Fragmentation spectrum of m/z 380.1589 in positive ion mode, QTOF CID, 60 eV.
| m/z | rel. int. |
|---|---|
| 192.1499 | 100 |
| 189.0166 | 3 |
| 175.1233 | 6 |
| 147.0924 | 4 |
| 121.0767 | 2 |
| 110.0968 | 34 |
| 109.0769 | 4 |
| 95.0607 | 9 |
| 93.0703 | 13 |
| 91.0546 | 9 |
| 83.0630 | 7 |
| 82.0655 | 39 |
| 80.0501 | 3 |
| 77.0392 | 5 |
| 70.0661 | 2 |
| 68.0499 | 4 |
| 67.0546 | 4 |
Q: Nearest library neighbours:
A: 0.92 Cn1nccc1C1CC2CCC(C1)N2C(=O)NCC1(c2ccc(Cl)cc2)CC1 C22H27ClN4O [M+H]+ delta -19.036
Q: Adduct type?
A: [M+H]+
Q: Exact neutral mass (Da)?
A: 379.1508
Q: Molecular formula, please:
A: C19H20F3N3O2
Q: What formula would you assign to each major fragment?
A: 192.1499 C11H18N3+; 110.0968 C7H12N+; 82.0655 C5H8N+
Q: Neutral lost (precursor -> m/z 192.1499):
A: C8H3F3O2
Q: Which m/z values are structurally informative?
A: 70.0661 = pyrrolinium (proline/pyrrolidine immonium)
Q: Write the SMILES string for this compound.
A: Cn1nccc1C1CC2CCC(C1)N2C(=O)c1ccc(C(F)(F)F)cc1O
Q: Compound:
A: 2-[3-(1-methyl-1H-pyrazol-5-yl)-8-azabicyclo[3.2.1]octane-8-carbonyl]-5-(trifluoromethyl)phenol
